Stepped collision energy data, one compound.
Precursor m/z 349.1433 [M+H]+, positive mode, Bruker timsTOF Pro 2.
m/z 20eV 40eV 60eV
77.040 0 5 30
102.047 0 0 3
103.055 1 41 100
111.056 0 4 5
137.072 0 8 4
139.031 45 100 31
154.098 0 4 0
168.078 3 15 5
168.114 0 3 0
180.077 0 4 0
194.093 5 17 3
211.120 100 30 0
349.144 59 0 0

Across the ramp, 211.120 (C9H15N4O2+) is the base peak at the low end and 103.055 (C8H7+) at the high end.
Q: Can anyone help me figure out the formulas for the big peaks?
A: 211.120 C9H15N4O2+; 194.093 C9H12N3O2+; 168.078 C7H10N3O2+; 139.031 C8H8Cl+; 103.055 C8H7+; 77.040 C6H5+
Q: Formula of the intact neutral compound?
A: C17H21ClN4O2
Q: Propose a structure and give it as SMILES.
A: CC(c1ccccc1Cl)N1CCN(c2cc(=O)n(C)c(=O)[nH]2)CC1
